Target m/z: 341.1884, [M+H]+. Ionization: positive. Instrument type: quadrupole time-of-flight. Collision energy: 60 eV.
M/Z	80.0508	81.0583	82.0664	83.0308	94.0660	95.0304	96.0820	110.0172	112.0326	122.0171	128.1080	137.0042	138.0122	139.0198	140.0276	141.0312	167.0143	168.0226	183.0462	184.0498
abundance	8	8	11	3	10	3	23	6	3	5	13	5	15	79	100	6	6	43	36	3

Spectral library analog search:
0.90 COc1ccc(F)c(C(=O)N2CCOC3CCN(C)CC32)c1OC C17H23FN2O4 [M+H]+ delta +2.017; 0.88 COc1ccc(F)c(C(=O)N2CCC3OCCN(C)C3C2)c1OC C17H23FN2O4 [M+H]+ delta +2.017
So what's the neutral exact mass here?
340.1798
Predicted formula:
C17H25FN2O4
Formula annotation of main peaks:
183.0462 C9H8FO3+, 140.0276 C7H5FO2+, 139.0198 C7H4FO2+, 138.0122 C7H3FO2+, 96.0820 C6H10N+
What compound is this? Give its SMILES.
COc1ccc(F)c(C(=O)N(C)CC2CC(OC)CN2C)c1OC
